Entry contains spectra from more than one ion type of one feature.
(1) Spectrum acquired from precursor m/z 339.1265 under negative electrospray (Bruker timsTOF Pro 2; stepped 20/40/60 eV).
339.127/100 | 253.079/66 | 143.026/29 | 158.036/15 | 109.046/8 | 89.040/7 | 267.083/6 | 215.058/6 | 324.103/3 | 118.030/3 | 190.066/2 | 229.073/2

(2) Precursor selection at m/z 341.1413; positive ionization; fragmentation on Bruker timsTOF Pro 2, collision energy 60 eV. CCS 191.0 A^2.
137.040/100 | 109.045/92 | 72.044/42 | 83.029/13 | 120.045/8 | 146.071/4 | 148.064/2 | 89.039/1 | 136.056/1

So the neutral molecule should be 340.1338 from 339.1265 as [M-H]-; 340.1340 from 341.1413 as [M+H]+.
{"formula": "C18H17FN4O2", "fragments": "from the [M+H]+ precursor, 146.071 C8H8N3+; 137.040 C8H6FO+; 120.045 C7H6NO+; 109.045 C7H6F+", "smiles": "Cc1ccc(C(=O)Nc2ccc(-c3nnc(N(C)C)o3)cc2)cc1F"}
